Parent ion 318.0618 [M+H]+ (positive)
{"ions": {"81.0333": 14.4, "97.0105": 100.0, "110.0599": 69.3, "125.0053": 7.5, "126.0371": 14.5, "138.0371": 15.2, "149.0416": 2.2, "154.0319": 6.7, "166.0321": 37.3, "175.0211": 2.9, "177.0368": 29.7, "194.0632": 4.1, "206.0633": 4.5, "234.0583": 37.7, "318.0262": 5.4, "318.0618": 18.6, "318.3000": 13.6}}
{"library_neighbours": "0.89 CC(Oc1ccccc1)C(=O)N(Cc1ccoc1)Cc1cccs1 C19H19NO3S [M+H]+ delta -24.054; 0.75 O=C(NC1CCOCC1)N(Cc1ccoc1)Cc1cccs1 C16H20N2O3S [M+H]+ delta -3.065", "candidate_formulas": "C16H15NO2S2 (+0.3 ppm), C8H8F5N5O3 (-0.7 ppm), C12H11F3N3O2P (+1.3 ppm), C9H12F4N3O3P (-2.3 ppm), C12H16Cl2F3NO (-5.0 ppm); 36 CHNOPSFCl formulas within 5 ppm", "formula": "C16H15NO2S2", "smiles": "O=C(Cc1cccs1)N(Cc1ccoc1)Cc1cccs1", "instrument": "Orbitrap ID-X", "collision_energy": "NCE 15"}
